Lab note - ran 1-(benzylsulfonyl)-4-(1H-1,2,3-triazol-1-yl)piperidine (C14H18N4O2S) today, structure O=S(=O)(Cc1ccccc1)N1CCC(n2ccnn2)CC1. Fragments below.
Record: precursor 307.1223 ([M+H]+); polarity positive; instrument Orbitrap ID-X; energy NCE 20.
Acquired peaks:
Intense, >30%: m/z 84.081 [C5H10N+], 91.054 [C7H7+], 130.032 [C5H8NOS+], 160.087, 174.128
Moderate, 5-30%: m/z 173.120, 243.160, 307.122 [C14H19N4O2S+]
